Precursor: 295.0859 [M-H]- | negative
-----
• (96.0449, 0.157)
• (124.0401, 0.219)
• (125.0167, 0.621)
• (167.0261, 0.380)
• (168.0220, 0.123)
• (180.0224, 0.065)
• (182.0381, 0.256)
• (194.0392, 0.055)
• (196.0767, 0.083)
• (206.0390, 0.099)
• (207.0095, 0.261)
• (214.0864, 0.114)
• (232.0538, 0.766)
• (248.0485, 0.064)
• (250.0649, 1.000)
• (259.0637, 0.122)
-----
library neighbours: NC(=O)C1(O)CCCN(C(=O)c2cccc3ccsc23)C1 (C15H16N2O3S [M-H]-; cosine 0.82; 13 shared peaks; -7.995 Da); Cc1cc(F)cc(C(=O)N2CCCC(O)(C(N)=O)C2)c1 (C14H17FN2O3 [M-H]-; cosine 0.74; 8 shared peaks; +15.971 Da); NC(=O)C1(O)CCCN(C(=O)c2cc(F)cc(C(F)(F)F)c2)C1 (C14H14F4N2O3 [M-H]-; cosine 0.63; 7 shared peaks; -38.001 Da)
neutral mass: 296.0928
formula: C14H17ClN2O3
neutral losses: CH3NO (formamide (or NH3 + CO)) to 250.0649
groups: amide; alcohol; benzene ring; piperidine; aryl chloride
smiles: Cc1cc(C(=O)N2CCCC(O)(C(N)=O)C2)ccc1Cl
instrument: Bruker timsTOF Pro 2
collision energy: 40 eV
ccs: 167.8
